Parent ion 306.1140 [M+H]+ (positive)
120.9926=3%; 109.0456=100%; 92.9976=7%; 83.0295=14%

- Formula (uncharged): C16H16FNO4
- Do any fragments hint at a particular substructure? 109.0456 = fluorobenzyl
- Compound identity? methyl 5-{[1-(4-fluorophenyl)propan-2-yl]carbamoyl}furan-3-carboxylate
- Annotated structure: COC(=O)c1coc(C(=O)NC(C)Cc2ccc(F)cc2)c1
- MS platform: Bruker timsTOF Pro 2
- Which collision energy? 60 eV
- CCS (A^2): 170.3
